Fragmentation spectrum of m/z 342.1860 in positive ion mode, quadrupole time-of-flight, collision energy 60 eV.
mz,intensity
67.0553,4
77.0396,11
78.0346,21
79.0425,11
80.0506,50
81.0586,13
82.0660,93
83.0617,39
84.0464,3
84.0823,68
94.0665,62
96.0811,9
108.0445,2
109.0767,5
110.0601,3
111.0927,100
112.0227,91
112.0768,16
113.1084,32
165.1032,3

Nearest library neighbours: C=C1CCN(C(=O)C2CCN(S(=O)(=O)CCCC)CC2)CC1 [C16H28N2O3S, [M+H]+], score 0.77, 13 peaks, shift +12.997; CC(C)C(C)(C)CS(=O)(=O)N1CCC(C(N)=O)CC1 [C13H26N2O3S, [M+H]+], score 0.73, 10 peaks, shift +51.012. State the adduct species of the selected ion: [M+H]+. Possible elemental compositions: C11H22F3N7O2 (0.0 ppm), C16H24F5NO (+2.7 ppm), C16H27N3O3S (+4.1 ppm), C15H29ClFNO4 (+5.3 ppm); 37 CHNOPSFCl formulas within 10 ppm. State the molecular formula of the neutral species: C16H27N3O3S. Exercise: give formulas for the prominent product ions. 112.0227 C5H6NS+; 111.0927 C6H11N2+; 109.0767 C6H9N2+; 84.0823 C5H10N+; 83.0617 C4H7N2+; 82.0660 C5H8N+; 81.0586 C5H7N+; 80.0506 C5H6N+. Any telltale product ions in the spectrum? 84.0823 = tetrahydropyridinium (piperidine type). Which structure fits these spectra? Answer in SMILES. CCCCS(=O)(=O)N1CCC(c2nc(C3CCCC3)no2)CC1.
